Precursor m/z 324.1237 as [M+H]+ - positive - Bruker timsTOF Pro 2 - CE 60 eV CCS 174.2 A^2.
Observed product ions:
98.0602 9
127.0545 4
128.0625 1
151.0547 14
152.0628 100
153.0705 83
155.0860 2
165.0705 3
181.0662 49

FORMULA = C19H17NO4
SMILES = O=C(Cc1cc2c(ccc3ccccc32)o1)NC1CC(C(=O)O)C1
